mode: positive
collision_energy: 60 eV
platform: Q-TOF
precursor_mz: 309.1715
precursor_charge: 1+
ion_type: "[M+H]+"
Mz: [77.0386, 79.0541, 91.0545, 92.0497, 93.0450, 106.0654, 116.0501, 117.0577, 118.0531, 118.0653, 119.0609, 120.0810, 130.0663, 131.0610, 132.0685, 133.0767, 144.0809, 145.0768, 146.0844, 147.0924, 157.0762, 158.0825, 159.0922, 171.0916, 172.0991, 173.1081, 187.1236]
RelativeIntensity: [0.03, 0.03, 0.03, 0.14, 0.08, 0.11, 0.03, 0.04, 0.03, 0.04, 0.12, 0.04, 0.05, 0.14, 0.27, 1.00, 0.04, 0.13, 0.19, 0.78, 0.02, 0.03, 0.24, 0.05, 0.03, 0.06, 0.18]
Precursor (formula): C18H21N4O+
Which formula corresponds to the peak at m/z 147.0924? C9H11N2+
Lost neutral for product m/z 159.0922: C8H10N2O
Based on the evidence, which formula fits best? C18H20N4O
What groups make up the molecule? amide; aniline nitrogen; benzene ring; pyrimidine
What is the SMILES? Cc1nccc(C(=O)N2CCN(CC3CC3)c3ccccc32)n1
